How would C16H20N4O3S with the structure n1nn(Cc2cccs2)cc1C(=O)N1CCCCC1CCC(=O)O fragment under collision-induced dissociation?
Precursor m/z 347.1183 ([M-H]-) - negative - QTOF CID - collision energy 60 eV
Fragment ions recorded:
| m/z | rel. int. | ion |
|---|---|---|
| 82.9962 | 100 | C4H3S- |
| 106.9957 | 14 |  |
| 110.0970 | 13 | C7H12N- |
| 136.0220 | 3 |  |
| 136.0771 | 5 | C8H10NO- |
| 156.1024 | 16 | C8H14NO2- |
